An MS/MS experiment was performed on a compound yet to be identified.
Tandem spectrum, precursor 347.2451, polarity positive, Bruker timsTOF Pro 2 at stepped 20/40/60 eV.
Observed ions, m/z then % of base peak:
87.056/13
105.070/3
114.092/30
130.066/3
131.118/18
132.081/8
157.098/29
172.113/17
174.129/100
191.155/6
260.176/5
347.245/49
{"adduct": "[M+H]+", "formula": "C19H30N4O2", "smiles": "CC(NC(=O)NCCN1CCOCC1)c1cccc(N2CCCC2)c1", "name": "3-[2-(morpholin-4-yl)ethyl]-1-{1-[3-(pyrrolidin-1-yl)phenyl]ethyl}urea"}
